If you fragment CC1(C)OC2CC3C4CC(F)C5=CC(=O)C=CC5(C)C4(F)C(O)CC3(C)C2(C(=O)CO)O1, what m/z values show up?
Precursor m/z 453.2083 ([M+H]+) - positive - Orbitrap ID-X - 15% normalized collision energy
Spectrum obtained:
strong (>30%): 121.065 253.122 291.138 319.133 337.144 355.154 413.197
medium (5-30%): 223.112 277.122 309.149 433.201 453.210
